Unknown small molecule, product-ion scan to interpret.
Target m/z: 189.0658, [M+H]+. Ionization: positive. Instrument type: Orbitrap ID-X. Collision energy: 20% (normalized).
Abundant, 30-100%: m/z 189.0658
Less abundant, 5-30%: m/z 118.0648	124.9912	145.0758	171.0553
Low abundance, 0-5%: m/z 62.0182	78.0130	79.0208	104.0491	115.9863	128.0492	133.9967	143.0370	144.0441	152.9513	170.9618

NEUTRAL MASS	188.0586
PRECURSOR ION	C10H9N2O2+
FRAGMENTS	171.0553 C10H7N2O+, 145.0758 C9H9N2+
NEUTRAL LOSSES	H2O (water) to 171.0553; CO2 (carbon dioxide) to 145.0758
FORMULA	C10H8N2O2
CLASS	Organoheterocyclic compounds > Azoles
SMILES	O=C(O)c1cnn(-c2ccccc2)c1
NAME	1-Phenyl-1H-pyrazole-4-carboxylic acid
